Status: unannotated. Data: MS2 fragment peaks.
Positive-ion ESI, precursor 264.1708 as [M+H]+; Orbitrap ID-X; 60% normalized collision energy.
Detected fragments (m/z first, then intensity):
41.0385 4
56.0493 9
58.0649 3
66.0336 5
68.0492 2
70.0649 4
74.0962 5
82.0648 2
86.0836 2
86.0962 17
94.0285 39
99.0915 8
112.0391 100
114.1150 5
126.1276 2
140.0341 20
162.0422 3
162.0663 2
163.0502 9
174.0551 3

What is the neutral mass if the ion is [M+H]+? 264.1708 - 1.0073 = 263.1635 Da.
4 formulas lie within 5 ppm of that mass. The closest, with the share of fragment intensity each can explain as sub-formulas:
C14H21N3O2 +0.6 ppm, 91%
C7H21N9S -2.0 ppm, 32%
C9H22ClN7 +3.8 ppm, 27%
Assigning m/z 94.0285 as C5H4NO+ works for C14H21N3O2; the same peak has no subformula in C7H21N9S.
The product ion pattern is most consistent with C14H21N3O2 (mass error +0.6 ppm, RDBE 6).
Fragment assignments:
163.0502 C8H7N2O2+, loss of C6H15N
94.0285 C5H4NO+, loss of C9H18N2O
86.0962 C5H12N+, loss of C9H10N2O2
74.0962 C4H12N+, loss of C10H10N2O2
56.0493 C3H6N+, loss of C11H16N2O2
Proposed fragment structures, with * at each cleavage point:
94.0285 *c1cccc(=O)[nH]1
86.0962 *C(*)N(CC)CC
74.0962 *N(CC)CC
The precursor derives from 6-[3-(diethylamino)pyrrolidine-1-carbonyl]-1,2-dihydropyridin-2-one (C14H21N3O2), SMILES CCN(CC)C1CCN(C(=O)c2cccc(=O)[nH]2)C1.
Stereo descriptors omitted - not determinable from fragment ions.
